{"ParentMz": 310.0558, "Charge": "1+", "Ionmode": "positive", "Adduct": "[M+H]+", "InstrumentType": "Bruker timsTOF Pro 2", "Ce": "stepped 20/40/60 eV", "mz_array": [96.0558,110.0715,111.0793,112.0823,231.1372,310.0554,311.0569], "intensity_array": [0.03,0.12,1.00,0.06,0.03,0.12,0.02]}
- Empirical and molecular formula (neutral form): C13H16BrN3O
- Fragmentation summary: 231.1372 C13H17N3O+; 110.0715 C5H8N3+
- What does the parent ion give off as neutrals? Br (a bromine radical) to 231.1372
- Assigned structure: n1(C)c(C)nnc1COc1cc(C)c(Br)cc1C
- Identity: 3-[(4-bromo-2,5-dimethylphenoxy)methyl]-4,5-dimethyl-4H-1,2,4-triazole
